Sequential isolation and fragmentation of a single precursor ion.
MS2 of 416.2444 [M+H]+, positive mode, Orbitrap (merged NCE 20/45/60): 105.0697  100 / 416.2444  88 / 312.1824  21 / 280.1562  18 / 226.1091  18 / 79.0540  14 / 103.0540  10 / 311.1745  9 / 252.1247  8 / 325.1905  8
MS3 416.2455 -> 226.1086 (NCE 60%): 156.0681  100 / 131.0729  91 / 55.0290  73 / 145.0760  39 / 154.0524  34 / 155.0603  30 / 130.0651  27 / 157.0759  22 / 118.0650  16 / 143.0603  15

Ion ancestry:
C25H30N5O+ -(C13H18O)-> C12H12N5+
formula	C25H29N5O
smiles	COCC1CCN(c2nnc(-c3cn(C)c4ccccc34)n2CCc2ccccc2)C1
